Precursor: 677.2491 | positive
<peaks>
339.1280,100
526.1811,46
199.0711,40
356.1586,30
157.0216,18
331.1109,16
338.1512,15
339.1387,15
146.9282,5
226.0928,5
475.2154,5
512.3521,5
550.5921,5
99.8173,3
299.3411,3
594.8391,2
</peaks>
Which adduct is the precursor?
[2M+H]+
Neutral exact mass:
338.1213
Deduce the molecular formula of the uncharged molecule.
C15H19FN4O2S
Calculate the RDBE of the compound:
8
Instrument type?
Bruker timsTOF Pro 2
Collision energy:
40 eV
Collision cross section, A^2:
246.1
